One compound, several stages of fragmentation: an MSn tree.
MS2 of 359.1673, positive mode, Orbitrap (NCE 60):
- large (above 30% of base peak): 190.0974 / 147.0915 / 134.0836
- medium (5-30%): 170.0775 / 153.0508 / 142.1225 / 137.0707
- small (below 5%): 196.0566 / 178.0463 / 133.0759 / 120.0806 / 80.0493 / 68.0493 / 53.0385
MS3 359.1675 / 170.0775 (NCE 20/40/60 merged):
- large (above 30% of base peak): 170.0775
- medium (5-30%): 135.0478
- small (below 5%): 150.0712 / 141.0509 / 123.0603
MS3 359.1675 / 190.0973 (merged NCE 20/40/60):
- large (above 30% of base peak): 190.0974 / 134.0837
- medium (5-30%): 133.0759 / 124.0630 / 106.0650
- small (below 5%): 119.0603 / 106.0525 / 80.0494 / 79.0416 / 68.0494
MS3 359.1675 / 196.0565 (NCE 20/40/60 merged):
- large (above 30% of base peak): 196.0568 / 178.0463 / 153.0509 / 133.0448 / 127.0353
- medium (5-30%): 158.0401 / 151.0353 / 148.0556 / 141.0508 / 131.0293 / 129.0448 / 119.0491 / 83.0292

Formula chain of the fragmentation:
C19H21F2N4O+, minus C10H11N3O gives C9H10F2N+
C19H21F2N4O+, minus C9H9F2N gives C10H12N3O+
C19H21F2N4O+, minus C9H13N3 gives C10H8F2NO+
Adduct	[M+H]+
Formula	C19H20F2N4O
Smiles	O=C(NCCc1cnc(C2CC2)nc1)N1CCc2c(F)ccc(F)c2C1
